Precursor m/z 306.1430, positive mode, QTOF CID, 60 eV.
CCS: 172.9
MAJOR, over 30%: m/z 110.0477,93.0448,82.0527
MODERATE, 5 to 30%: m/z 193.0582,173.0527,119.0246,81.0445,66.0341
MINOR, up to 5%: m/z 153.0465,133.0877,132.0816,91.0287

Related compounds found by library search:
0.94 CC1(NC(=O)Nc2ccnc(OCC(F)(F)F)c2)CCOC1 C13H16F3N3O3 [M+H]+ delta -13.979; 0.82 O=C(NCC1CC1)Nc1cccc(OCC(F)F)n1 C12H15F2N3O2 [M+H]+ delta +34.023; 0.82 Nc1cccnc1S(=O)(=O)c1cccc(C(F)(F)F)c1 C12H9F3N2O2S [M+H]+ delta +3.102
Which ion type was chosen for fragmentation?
[M+H]+
Candidate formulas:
C16H20FN3S (-1.6 ppm), C13H18F3N3O2 (+2.0 ppm), C10H19N5O6 (+7.2 ppm), C12H20FN3O5 (-9.8 ppm); 26 CHNOPSFCl formulas within 10 ppm
Formula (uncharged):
C13H18F3N3O2
What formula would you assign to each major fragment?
193.0582 C7H8F3N2O+, 173.0527 C7H7F2N2O+, 110.0477 C5H6N2O+, 93.0448 C5H5N2+, 82.0527 C4H6N2+, 81.0445 C4H5N2+, 66.0341 C4H4N+
Structure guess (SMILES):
CCC(CC)NC(=O)Nc1ccnc(OCC(F)(F)F)c1
